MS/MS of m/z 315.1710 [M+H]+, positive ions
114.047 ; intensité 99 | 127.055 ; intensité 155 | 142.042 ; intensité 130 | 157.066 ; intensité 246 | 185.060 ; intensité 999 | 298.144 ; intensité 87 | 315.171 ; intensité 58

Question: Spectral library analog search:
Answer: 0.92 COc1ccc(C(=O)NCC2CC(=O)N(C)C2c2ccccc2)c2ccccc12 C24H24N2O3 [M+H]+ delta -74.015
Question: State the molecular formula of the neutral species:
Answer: C18H22N2O3
Question: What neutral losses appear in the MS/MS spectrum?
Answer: H3N (ammonia) to 298.144
Question: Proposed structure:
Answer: COc1ccc(C(=O)NCC2(N)CCOCC2)c2ccccc12
Question: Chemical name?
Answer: N-[(4-aminooxan-4-yl)methyl]-4-methoxynaphthalene-1-carboxamide
Question: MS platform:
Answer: Bruker timsTOF Pro 2
Question: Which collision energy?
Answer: 20/40/60 eV combined
Question: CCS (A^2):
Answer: 179.1
